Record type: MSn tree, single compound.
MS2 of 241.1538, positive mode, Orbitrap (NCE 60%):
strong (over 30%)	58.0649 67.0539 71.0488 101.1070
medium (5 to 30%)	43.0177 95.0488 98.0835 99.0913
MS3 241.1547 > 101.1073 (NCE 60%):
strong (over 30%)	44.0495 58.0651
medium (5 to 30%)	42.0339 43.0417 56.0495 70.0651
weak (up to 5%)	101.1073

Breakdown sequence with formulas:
C12H21N2O3+ -(C7H8O3)-> C5H13N2+
adduct: [M+H]+
formula: C12H20N2O3
smiles: CN1CCN(C(=O)C2C(C(=O)O)C2(C)C)CC1
